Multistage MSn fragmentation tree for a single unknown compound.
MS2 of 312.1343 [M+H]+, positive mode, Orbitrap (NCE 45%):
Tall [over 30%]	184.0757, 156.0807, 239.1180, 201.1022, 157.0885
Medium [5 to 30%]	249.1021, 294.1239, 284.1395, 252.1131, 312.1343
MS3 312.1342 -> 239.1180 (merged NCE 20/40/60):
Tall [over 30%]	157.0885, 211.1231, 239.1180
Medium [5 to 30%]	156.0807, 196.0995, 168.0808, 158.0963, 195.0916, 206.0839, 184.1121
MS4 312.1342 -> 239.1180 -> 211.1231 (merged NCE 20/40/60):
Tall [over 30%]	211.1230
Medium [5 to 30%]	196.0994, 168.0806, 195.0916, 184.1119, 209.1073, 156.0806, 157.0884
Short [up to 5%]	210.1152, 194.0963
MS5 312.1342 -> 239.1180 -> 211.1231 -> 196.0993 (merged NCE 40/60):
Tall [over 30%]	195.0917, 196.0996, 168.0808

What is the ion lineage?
C17H18N3O3+ -(C2H3NO2)-> C15H15N2O+ -(CO)-> C14H15N2+ -(CH3)-> C13H12N2+
Q: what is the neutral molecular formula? C17H17N3O3
Structure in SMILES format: Cc1ccc2nc(C)cc(C(=O)NC3CCC(=O)NC3=O)c2c1
